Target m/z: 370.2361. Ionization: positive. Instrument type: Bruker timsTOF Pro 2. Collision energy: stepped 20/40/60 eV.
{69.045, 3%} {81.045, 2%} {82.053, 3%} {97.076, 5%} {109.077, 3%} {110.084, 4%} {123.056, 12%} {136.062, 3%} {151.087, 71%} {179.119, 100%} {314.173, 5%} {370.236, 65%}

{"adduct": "[M+H]+", "formula": "C19H27N7O", "precursor_ion": "C19H28N7O+", "groups": "imidazole; pyrazole; pyrimidine", "smiles": "CCn1ccnc1C1OCCCC1Nc1ncnc2c1cnn2C(C)(C)C"}
